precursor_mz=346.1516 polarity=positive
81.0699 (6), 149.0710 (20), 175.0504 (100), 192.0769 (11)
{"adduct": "[M+H]+", "candidate_formulas": "C16H19N5O4 (+1.8 ppm), C14H21F2N5OS (+2.4 ppm), C14H24N3O5P (-3.0 ppm), C15H30Cl2FNS (-4.9 ppm); 28 CHNOPSFCl formulas within 5 ppm", "formula": "C16H19N5O4", "precursor_ion": "C16H20N5O4+", "fragments": "81.0699 C6H9+", "smiles": "COc1ccc(C(=O)NC2CCC(C(=O)O)CC2)cc1-n1cnnn1", "instrument": "Orbitrap ID-X", "collision_energy": "NCE 20"}
